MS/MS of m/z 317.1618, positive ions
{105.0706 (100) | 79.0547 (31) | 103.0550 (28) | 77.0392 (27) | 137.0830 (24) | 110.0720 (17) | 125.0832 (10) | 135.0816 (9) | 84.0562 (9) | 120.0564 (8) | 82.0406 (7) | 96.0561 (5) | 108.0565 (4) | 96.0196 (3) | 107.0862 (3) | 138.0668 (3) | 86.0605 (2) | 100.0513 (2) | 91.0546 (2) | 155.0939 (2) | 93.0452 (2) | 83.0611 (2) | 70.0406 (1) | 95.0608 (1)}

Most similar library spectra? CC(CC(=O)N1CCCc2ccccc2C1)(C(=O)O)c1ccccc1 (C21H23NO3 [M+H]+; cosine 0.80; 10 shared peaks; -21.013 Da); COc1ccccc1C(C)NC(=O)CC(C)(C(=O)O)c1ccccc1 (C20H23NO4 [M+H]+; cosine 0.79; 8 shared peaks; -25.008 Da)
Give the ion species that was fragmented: [M+H]+
Which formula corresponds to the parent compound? C16H20N4O3
To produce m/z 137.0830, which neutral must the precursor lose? C10H12O3
SMILES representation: COc1ccc(C)cc1CC(=O)NC1CCOC1c1ncn[nH]1
MS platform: Bruker timsTOF Pro 2
CE: 60 eV
